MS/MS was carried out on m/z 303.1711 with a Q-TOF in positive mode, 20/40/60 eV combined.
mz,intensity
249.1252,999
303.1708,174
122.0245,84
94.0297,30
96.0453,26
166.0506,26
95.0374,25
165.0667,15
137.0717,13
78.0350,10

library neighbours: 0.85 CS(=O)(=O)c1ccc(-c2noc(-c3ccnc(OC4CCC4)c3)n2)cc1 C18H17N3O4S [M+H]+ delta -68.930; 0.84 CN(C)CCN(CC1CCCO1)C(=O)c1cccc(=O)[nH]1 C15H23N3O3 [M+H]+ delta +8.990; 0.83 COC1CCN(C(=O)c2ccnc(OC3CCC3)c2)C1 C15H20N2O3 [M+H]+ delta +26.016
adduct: [M+H]+
formula: C17H22N2O3
fragments: 249.1252 C13H17N2O3+; 122.0245 C6H4NO2+
groups: amide, pyridine, morpholine
smiles: c1(C(=O)N2CCOC(C3CC3)C2)ccnc(OC2CCC2)c1
